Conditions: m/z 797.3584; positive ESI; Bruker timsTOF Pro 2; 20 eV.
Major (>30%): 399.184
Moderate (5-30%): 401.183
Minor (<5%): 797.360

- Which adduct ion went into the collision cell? [2M+H]+
- Neutral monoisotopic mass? 398.1761
- Which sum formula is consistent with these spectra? C23H27ClN2O2
- Assign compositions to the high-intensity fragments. 399.184 C23H28ClN2O2+
